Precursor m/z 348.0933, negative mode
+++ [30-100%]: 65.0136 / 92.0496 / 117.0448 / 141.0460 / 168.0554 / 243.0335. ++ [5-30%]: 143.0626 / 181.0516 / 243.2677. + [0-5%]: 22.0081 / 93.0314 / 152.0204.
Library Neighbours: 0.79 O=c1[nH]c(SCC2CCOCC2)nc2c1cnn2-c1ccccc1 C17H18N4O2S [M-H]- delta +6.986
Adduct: [M-H]-
Formula: C18H15N5OS
Smiles: O=c1[nH]c(SCCc2cccnc2)nc2c1cnn2-c1ccccc1
Name: 1-phenyl-6-{[2-(pyridin-3-yl)ethyl]sulfanyl}-1H,4H,5H-pyrazolo[3,4-d]pyrimidin-4-one
Instrument: Bruker timsTOF Pro 2
Collision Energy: 60 eV
Ccs: 184.4
